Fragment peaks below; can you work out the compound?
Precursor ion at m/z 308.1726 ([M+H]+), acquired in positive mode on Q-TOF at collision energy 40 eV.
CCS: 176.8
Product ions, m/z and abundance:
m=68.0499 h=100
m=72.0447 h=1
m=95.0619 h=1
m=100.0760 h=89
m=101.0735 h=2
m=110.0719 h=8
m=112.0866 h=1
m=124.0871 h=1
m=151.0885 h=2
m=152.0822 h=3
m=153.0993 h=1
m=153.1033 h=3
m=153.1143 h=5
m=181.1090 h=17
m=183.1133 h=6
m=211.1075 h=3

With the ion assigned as [M+H]+, the free molecule has mass 308.1726 - 1.0073 = 307.1653.
10 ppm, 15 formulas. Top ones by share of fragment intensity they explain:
C11H22FN5O4 -0.8 ppm, 97%
C12H26N3O4P -2.5 ppm, 96%
C14H21N5O3 +2.9 ppm, 99%
C9H19F2N9O -8.9 ppm, 98%
Fragments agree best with C14H21N5O3, which has 7 rings plus double bonds and a +2.9 ppm error.
Interpretation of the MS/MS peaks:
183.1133 C9H15N2O2+, loss of C5H7N3O
181.1090 C8H13N4O+, loss of C6H9NO2
153.1143 C7H13N4+, loss of C7H9NO3
152.0822 C7H10N3O+, loss of C7H12N2O2
110.0719 C5H8N3+, loss of C9H14N2O3
100.0760 C5H10NO+, loss of C9H12N4O2
68.0499 C4H6N+, loss of C10H16N4O3
Rough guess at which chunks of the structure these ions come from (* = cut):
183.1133 *CCN(C*)C(=O)C1CC(OC)CN1
181.1090 *N1CCN(c2cnn(C)c2)C(=O)C1
110.0719 *CN(*)c1cnn(C)c1
100.0760 *C1CC(OC)CN1
On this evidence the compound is 4-[(2S,4S)-4-methoxypyrrolidine-2-carbonyl]-1-(1-methyl-1H-pyrazol-4-yl)piperazin-2-one (C14H21N5O3), SMILES COC1CNC(C(=O)N2CCN(c3cnn(C)c3)C(=O)C2)C1.
